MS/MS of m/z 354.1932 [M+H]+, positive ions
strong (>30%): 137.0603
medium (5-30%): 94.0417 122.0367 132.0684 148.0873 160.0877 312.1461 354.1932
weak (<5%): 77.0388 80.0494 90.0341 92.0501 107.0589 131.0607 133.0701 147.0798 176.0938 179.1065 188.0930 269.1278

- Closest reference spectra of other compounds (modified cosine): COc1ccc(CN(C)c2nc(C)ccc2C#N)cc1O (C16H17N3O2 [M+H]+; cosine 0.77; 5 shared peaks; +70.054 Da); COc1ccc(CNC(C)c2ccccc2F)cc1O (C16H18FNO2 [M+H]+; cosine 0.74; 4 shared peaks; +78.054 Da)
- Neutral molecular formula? C19H23N5O2
- Assign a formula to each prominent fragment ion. 312.1461 C16H18N5O2+, 137.0603 C8H9O2+
- Equivalents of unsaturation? 11
- Structure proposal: COc1cc(CNc2cccc(-n3nnnc3C)c2)ccc1OC(C)C
- Instrument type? Bruker timsTOF Pro 2
- Collision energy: 20/40/60 eV combined
- Collision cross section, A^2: 186.8
